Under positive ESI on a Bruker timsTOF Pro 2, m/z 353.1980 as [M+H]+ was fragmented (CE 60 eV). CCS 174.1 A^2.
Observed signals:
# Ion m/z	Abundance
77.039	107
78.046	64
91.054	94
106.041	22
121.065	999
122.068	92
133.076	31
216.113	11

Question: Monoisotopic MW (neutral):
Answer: 352.1899
Question: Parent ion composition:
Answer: C20H25N4O2+
Question: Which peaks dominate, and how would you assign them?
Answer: 133.076 C8H9N2+, 121.065 C8H9O+, 91.054 C7H7+, 78.046 C6H6+, 77.039 C6H5+
Question: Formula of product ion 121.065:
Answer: C8H9O+
Question: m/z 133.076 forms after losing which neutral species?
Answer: C12H16N2O2
Question: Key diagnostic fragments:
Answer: 121.065 = methoxybenzyl, 91.054 = benzyl/tropylium, 77.039 = phenyl
Question: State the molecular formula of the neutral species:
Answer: C20H24N4O2
Question: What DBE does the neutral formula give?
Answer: 11
Question: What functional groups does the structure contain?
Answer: methoxy, urea, benzene ring, imidazole
Question: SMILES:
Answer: COc1ccc(CNC(=O)NCCCn2c(C)nc3ccccc32)cc1
